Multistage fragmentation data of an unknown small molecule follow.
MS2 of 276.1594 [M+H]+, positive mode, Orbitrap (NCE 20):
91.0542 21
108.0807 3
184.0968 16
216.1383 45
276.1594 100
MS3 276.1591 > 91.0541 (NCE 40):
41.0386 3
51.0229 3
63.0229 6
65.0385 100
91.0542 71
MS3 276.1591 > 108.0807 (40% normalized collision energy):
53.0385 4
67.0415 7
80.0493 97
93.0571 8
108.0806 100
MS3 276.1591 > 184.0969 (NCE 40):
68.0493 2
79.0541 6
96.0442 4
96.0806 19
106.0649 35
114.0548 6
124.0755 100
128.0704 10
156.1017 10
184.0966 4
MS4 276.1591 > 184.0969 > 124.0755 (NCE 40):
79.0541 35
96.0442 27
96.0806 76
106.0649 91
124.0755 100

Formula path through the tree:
C16H22NO3+ -(C9H15NO3)-> C7H7+
C16H22NO3+ -(C9H12O3)-> C7H10N+
C16H22NO3+ -(C7H8)-> C9H14NO3+ -(C2H4O2)-> C7H10NO+
formula: C16H21NO3
smiles: COC(=O)C12CCCN1CC(OCc1ccccc1)C2
name: Methyl (2R,7aR)-2-(benzyloxy)tetrahydro-1H-pyrrolizine-7a(5H)-carboxylate
